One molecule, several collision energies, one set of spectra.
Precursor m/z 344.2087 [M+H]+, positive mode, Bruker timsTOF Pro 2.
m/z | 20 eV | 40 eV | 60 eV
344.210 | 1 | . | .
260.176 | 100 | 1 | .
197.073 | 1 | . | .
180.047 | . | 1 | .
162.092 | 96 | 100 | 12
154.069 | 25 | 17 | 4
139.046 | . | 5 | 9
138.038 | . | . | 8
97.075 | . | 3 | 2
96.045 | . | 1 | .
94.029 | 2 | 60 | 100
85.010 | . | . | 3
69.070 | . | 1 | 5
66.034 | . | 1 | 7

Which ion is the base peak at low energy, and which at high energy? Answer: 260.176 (C15H22N3O+) and 94.029 (C5H4NO+), respectively.
Formula	C18H25N5O2
Smiles	C1(n2cccc2C(=O)N2CCN(C)C(c3nc(C)no3)C2)CCCC1
